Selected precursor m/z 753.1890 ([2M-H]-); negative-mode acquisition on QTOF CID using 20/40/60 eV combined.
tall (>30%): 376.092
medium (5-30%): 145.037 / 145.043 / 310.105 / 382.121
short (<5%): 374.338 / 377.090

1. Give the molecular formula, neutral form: C18H14F3N3O3
2. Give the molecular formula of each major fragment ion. 376.092 C18H13F3N3O3-
3. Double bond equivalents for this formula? 12
4. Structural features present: amide, benzene ring, trifluoromethyl
5. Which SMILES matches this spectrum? O=C(CCn1ncc(=O)c2ccccc21)Nc1ccc(OC(F)(F)F)cc1
6. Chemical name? 3-(4-oxo-1,4-dihydrocinnolin-1-yl)-N-[4-(trifluoromethoxy)phenyl]propanamide
